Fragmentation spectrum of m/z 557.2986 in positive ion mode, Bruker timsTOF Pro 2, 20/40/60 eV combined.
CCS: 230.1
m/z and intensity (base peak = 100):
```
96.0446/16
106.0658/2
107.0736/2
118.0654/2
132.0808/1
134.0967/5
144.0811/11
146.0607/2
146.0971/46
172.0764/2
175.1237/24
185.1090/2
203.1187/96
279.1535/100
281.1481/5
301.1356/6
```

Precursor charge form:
[2M+H]+
Exact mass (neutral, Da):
278.1453
Precursor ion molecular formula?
C30H45N4O2S2+
Key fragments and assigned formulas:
279.1535 C15H23N2OS+; 203.1187 C12H15N2O+; 146.0971 C10H12N+
What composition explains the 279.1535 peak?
C15H23N2OS+
State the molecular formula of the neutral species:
C15H22N2OS
rdbe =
6
Functional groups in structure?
lactam, aniline nitrogen, thioether, benzene ring
Canonical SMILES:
CC(C)SCc1cccc(NC2CCN(C)C2=O)c1
